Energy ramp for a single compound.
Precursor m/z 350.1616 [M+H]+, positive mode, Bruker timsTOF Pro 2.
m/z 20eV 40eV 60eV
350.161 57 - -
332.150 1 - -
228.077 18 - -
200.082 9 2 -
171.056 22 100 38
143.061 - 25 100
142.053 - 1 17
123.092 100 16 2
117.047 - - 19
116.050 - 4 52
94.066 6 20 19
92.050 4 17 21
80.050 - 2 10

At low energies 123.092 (C7H11N2+) dominates the spectrum; 143.061 (C9H7N2+) does so at high energies.
FRAGMENTS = 228.077 C12H10N3O2+; 171.056 C10H7N2O+; 143.061 C9H7N2+; 142.053 C9H6N2+; 123.092 C7H11N2+; 116.050 C8H6N+; 94.066 C6H8N+; 92.050 C6H6N+
FORMULA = C19H19N5O2
SMILES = CN(Cc1cccnc1)C(=O)CNC(=O)c1cccc(-n2cccn2)c1
